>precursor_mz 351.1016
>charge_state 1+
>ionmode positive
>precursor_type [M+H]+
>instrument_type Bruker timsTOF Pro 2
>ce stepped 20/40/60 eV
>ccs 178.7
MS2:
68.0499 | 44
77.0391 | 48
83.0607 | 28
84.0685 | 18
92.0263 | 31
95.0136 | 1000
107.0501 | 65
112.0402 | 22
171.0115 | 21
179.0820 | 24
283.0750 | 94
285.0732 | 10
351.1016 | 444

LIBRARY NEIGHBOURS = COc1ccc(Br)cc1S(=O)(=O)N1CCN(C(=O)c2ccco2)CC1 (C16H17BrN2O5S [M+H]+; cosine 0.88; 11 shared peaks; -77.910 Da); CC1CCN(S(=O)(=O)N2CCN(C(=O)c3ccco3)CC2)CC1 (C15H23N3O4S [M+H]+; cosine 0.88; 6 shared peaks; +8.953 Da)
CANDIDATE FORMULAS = C22H16F2S (+0.7 ppm), C16H18N2O5S (+1.9 ppm), C10H21Cl2FN4O4 (+5.5 ppm), C22H11FN4 (-7.0 ppm), C12H20ClN4O4P (+9.3 ppm); 113 CHNOPSFCl formulas within 10 ppm
FORMULA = C16H18N2O5S
PRECURSOR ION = C16H19N2O5S+
SMILES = COc1cccc(S(=O)(=O)N2CCN(C(=O)c3ccco3)CC2)c1
NAME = 1-(furan-2-carbonyl)-4-(3-methoxybenzenesulfonyl)piperazine
